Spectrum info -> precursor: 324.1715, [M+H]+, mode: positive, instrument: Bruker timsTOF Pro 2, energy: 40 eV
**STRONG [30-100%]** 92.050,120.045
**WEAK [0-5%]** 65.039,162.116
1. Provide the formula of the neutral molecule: C19H21N3O2
2. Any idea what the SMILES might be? CC(=O)N1CC(C)CN(C(=O)c2cccnc2C)c2ccccc21
